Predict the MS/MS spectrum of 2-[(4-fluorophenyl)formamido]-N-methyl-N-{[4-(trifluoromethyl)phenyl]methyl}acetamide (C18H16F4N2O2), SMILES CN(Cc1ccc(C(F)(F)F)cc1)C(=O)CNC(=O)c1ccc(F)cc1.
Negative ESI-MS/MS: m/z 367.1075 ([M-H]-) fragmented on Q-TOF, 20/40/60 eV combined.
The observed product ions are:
367.1080:100 178.0318:60 134.0415:20 145.0273:18 138.0364:13 207.0577:10 168.0635:7 150.0366:7 214.0485:7 347.1026:5 352.0853:5 95.0305:5 228.0642:4 114.0351:4 188.0691:3 152.0518:3 159.0425:3
CCS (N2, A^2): 178.3
